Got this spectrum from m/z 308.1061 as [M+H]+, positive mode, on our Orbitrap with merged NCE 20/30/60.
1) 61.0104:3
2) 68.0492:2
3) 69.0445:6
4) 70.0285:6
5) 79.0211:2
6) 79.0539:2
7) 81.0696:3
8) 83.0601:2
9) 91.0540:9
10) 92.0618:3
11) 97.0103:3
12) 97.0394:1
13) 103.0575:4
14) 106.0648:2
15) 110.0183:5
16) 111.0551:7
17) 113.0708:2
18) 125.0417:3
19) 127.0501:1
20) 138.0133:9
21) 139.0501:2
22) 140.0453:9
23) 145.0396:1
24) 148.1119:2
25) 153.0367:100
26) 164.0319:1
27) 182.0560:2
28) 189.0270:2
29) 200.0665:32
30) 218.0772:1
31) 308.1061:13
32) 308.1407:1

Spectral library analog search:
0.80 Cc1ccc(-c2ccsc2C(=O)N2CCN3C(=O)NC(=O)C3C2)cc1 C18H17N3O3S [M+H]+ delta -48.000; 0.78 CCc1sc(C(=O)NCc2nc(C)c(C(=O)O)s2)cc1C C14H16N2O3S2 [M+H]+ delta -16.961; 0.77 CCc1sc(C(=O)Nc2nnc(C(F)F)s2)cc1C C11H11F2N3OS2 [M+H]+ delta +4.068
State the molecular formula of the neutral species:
C14H17N3O3S
What's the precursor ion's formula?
C14H18N3O3S+
Note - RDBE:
8
Which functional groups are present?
amide, imide, urea, piperazine, thiophene
Enter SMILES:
CCc1sc(C(=O)N2CCN3C(=O)NC(=O)C3C2)cc1C
